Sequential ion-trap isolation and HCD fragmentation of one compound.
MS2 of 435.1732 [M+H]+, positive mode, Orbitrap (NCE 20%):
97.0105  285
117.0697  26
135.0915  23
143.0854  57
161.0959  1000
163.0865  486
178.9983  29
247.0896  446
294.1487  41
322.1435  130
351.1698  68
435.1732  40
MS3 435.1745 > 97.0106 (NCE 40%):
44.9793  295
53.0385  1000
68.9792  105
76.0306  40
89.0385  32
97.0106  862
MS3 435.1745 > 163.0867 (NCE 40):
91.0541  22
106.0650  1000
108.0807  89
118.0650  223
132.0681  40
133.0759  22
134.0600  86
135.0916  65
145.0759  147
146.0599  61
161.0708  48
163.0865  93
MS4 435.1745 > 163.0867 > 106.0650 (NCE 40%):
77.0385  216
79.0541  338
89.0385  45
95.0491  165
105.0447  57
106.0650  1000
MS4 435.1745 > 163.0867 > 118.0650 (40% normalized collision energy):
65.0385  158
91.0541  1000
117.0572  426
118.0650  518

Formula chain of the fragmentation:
C25H27N2O3S+ -(C20H22N2O3)-> C5H5S+
C25H27N2O3S+ -(C16H16O2S)-> C9H11N2O+ -(C2H3NO)-> C7H8N+
C25H27N2O3S+ -(C16H16O2S)-> C9H11N2O+ -(CH3NO)-> C8H8N+
{"formula": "C25H26N2O3S", "smiles": "O=C(Cc1ccc(NC(=O)C2(c3ccccc3)CCOCC2)cc1)NCc1cccs1"}
